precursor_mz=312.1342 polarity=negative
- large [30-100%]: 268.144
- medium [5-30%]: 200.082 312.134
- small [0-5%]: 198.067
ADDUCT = [M-H]-
NEUTRAL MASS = 313.1426
CANDIDATE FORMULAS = C11H20N7O2P (-0.4 ppm), C12H19F4N3O2 (+0.4 ppm), C14H23ClF3NO (-1.8 ppm), C17H19N3O3 (-3.7 ppm); 18 CHNOPSFCl formulas within 5 ppm
FORMULA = C17H19N3O3
PRECURSOR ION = C17H18N3O3-
SMILES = n1cnc(N2CCCC(C(=O)O)C2)cc1-c1ccc(OC)cc1
INSTRUMENT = Orbitrap ID-X
COLLISION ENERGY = NCE 30
